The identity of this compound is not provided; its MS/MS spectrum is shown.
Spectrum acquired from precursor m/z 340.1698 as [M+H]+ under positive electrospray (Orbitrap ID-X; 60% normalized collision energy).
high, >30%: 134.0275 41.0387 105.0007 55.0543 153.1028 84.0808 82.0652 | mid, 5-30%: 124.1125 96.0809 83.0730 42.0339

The [M+H]+ assignment implies a neutral mass of 340.1698 - 1.0073 = 339.1625 Da.
Candidates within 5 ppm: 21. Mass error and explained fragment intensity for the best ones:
C13H26FN3O4S -0.8 ppm, 100%
C14H30NO4PS -2.3 ppm, 90%
C16H25N3O3S +2.5 ppm, 100%
C15H30ClNO3S -2.9 ppm, 90%
Coverage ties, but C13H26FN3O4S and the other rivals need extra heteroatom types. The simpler C16H25N3O3S is right (+2.5 ppm; RDBE 6).
Fragment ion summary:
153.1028 C8H13N2O+, loss of C8H13NO2S
134.0275 C4H8NO2S+, loss of C12H18N2O
105.0007 C3H5O2S+, loss of C13H21N3O
84.0808 C5H10N+, loss of C11H16N2O3S
83.0730 C5H9N+, loss of C11H17N2O3S
82.0652 C5H8N+, loss of C11H18N2O3S
55.0543 C4H7+, loss of C12H19N3O3S
42.0339 C2H4N+, loss of C14H22N2O3S
41.0387 C3H5+, loss of C13H21N3O3S
Substructure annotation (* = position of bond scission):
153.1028 *Oc1ccc(C(C)(C)C)nn1
105.0007 *S(=O)(=O)C1CC1
84.0808 *CC1CCN(*)C1
83.0730 *CC1CCN(*)C1
Thus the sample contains 3-tert-butyl-6-{[1-(cyclopropanesulfonyl)pyrrolidin-3-yl]methoxy}pyridazine (C16H25N3O3S), drawn as CC(C)(C)c1ccc(OCC2CCN(S(=O)(=O)C3CC3)C2)nn1.
